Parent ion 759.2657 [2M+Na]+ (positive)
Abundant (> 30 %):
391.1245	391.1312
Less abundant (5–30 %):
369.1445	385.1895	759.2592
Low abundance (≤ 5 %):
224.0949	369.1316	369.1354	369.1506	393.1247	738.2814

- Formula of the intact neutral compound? C20H20N2O5
- What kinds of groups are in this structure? carboxylic acid, amide, lactam, benzene ring
- What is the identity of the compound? 2-[3-(5-oxo-7-phenyl-1,4-diazepane-1-carbonyl)phenoxy]acetic acid
- In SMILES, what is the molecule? c1cccc(C2CC(=O)NCCN2C(=O)c2cccc(OCC(=O)O)c2)c1
- MS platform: Bruker timsTOF Pro 2
- Which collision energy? 20 eV
- CCS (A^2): 269.4
